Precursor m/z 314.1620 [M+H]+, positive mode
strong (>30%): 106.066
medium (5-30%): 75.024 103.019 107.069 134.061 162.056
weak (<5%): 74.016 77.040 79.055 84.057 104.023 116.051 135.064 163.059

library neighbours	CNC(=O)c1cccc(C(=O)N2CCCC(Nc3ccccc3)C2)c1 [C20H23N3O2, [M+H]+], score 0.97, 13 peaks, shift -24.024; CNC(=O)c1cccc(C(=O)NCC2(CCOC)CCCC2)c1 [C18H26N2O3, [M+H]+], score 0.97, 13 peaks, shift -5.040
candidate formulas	C13H28FNO2S2 (+0.6 ppm), C16H19N5O2 (+2.7 ppm), C10H21F2N5O4 (-4.6 ppm), C11H19F4N5O (+6.9 ppm); 27 CHNOPSFCl formulas within 10 ppm
formula	C16H19N5O2
fragments	162.056 C9H8NO2+, 134.061 C8H8NO+, 106.066 C7H8N+
name	N-methyl-3-[2-(4-methyl-4H-1,2,4-triazol-3-yl)pyrrolidine-1-carbonyl]benzamide
smiles	C1CC(c2nncn2C)N(C(=O)c2cccc(C(=O)NC)c2)C1
instrument	Bruker timsTOF Pro 2
collision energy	60 eV
ccs	170.4
